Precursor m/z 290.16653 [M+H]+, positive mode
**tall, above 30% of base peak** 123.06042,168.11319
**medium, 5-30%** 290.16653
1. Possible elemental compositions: C8H22ClF2N7 (-0.3 ppm), C16H20FN3O (+0.7 ppm), C18H24ClN (-1.6 ppm), C13H21F2N3O2 (-3.2 ppm), C14H25FNO2P (-5.0 ppm); 6 CHNOPSFCl formulas within 5 ppm
2. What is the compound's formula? C16H20FN3O
3. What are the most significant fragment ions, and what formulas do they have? 168.11319 C8H14N3O+; 123.06042 C8H8F+
4. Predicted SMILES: CC(C)c1cnn(CC(=O)NC(C)c2ccc(F)cc2)c1
5. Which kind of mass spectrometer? Orbitrap ID-X
6. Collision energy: NCE 15%
